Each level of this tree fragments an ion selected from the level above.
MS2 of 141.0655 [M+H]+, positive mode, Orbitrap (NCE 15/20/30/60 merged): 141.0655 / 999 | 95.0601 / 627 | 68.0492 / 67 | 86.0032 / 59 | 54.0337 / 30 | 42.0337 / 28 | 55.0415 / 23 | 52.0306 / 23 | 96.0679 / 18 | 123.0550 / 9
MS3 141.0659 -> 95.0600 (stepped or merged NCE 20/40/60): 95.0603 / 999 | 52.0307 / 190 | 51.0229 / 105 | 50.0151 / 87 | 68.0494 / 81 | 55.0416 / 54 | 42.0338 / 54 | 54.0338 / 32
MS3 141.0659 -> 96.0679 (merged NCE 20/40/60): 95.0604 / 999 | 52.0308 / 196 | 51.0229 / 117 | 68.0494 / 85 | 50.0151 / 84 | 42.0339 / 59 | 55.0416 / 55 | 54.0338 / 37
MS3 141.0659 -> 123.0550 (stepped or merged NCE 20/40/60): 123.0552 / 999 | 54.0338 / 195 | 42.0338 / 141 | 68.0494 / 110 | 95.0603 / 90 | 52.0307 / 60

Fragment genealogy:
C6H9N2O2+ -(CH2O2)-> C5H7N2+
C6H9N2O2+ -(CHO2)-> C5H8N2+
C6H9N2O2+ -(H2O)-> C6H7N2O+
Identify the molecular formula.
C6H8N2O2
SMILES:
Cn1nccc1CC(=O)O
